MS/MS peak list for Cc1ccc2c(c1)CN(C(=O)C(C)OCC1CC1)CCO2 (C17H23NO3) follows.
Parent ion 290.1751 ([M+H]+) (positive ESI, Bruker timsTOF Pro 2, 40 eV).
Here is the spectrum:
- Moderate (5-30%): 72.046,98.061,105.071,119.086,121.066,162.092,164.108
- Intense (>30%): 116.072
CCS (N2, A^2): 166.9
